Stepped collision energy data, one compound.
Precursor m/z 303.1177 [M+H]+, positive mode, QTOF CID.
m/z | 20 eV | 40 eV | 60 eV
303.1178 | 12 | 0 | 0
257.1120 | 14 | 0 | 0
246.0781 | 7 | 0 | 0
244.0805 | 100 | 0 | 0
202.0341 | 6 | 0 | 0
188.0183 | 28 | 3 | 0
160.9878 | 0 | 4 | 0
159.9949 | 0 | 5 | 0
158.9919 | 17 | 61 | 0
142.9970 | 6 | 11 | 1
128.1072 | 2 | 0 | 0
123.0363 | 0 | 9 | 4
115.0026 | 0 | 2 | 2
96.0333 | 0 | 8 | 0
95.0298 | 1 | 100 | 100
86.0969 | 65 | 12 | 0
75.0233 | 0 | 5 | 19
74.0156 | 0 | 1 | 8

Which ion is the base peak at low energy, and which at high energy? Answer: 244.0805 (C11H15FNO2S+) and 95.0298 (C6H4F+), respectively.
1. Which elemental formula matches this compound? C13H19FN2O3S
2. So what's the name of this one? 2-(4-fluorobenzenesulfonamido)-N,4-dimethylpentanamide
3. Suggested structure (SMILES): CNC(=O)C(CC(C)C)NS(=O)(=O)c1ccc(F)cc1
